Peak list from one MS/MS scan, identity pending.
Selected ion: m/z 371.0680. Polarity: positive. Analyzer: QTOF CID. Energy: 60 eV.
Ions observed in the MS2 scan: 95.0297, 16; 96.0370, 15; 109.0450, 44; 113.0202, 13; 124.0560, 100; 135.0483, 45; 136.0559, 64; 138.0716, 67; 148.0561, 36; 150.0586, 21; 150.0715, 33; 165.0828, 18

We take [M+H]+, so the intact neutral weighs 371.0680 - 1.0073 = 370.0607 Da.
Mass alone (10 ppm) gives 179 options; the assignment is C16H13F3N2O3S, error +2.2 ppm, RDBE 10.
Fragment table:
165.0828 C9H10FN2+, loss of C7H4F2O3S
150.0715 C9H9FN+, loss of C7H5F2NO3S
148.0561 C9H7FN+, loss of C7H7F2NO3S
138.0716 C8H9FN+, loss of C8H5F2NO3S
136.0559 C8H7FN+, loss of C8H7F2NO3S
124.0560 C7H7FN+, loss of C9H7F2NO3S
109.0450 C7H6F+, loss of C9H8F2N2O3S; fluorobenzyl
96.0370 C6H5F+, loss of C10H9F2N2O3S
95.0297 C6H4F+, loss of C10H10F2N2O3S
The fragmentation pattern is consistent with O=C1CN(S(=O)(=O)c2c(F)cccc2F)CCN1c1cccc(F)c1, formula C16H13F3N2O3S.
